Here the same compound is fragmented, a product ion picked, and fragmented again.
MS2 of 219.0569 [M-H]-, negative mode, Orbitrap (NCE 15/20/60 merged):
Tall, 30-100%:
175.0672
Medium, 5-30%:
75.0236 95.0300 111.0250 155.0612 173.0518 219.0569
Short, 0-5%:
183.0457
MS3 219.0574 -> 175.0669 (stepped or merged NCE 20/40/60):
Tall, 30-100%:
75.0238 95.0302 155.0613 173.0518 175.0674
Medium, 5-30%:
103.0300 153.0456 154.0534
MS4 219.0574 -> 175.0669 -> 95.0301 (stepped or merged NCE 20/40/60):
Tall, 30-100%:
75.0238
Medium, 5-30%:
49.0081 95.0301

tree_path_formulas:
C11H8FN2O2- -(CO2)-> C10H8FN2- -(C4H4N2)-> C6H4F-
Formula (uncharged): C11H9FN2O2. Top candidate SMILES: Fc1ccc(C(=O)O)c(-c2cncn2C)c1.
